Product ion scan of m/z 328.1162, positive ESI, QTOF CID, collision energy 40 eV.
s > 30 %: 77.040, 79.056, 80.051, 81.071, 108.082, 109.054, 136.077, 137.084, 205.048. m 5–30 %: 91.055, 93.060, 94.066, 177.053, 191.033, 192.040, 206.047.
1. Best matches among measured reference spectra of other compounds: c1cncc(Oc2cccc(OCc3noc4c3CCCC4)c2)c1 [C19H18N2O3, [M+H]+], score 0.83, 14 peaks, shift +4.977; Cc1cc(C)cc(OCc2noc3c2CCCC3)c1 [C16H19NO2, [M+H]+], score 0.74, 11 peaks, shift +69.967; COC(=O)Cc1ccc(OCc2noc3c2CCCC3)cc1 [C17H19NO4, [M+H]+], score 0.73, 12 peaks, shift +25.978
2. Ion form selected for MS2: [M+H]+
3. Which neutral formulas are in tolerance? C13H26ClNO2S2 (-1.3 ppm), C16H16F3NO3 (+2.1 ppm), C14H16ClF2N5 (+8.2 ppm); 54 CHNOPSFCl formulas within 10 ppm
4. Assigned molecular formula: C16H16F3NO3
5. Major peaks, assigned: 205.048 C9H8F3O2+, 192.040 C8H7F3O2+, 191.033 C8H6F3O2+, 177.053 C8H8F3O+, 81.071 C6H9+
6. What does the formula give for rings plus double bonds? 8
7. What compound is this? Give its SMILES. FC(F)(F)COc1ccc(OCc2noc3c2CCCC3)cc1
8. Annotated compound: 3-{[4-(2,2,2-trifluoroethoxy)phenoxy]methyl}-4,5,6,7-tetrahydro-1,2-benzoxazole
